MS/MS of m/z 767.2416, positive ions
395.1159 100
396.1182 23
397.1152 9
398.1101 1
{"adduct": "[2M+Na]+", "neutral_mass": "372.1256", "formula": "C18H20N4O3S", "instrument": "Bruker timsTOF Pro 2", "collision_energy": "40 eV", "ccs": "271.9"}
